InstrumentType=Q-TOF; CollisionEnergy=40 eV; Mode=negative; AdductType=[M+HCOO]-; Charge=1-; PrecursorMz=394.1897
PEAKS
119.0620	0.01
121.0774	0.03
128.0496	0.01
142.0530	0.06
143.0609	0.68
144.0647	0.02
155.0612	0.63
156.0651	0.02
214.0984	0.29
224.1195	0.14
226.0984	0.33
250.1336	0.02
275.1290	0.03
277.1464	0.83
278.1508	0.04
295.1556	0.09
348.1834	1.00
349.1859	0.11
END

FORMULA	C20H23N5O
SMILES	CCNC(=O)c1cc(NCc2c3c(nn2C)CCC3)nc2ccccc12
